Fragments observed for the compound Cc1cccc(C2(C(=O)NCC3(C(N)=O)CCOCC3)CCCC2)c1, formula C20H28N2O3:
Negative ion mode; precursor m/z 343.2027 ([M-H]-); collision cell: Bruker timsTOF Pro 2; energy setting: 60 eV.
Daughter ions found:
80.051: 12, 83.051: 2, 98.061: 25, 108.046: 100, 110.062: 90
126.055: 42, 128.072: 39
